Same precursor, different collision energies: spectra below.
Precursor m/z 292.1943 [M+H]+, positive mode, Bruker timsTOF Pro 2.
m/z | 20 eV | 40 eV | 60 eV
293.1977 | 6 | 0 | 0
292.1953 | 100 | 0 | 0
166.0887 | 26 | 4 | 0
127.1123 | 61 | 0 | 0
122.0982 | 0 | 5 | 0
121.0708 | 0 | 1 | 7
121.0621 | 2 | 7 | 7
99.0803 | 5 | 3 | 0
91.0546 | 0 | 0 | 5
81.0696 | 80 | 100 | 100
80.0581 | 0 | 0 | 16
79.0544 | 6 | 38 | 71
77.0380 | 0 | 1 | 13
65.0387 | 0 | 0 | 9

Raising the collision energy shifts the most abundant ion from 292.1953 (C14H30NO3S+) to 81.0696 (C6H9+).
Q: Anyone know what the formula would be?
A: C14H29NO3S
Q: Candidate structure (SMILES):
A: CCCN(CCS(C)(=O)=O)C1CC(OCC)C1(C)C
Q: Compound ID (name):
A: 3-ethoxy-N-(2-methanesulfonylethyl)-2,2-dimethyl-N-propylcyclobutan-1-amine
